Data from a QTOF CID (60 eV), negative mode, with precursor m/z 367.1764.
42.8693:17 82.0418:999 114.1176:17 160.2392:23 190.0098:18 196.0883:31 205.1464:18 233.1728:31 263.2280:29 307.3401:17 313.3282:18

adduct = [M-H]-
formula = C18H23F3N4O
smiles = CC(C(=O)Nc1ccnn1C(C)C)N(C)Cc1ccc(C(F)(F)F)cc1
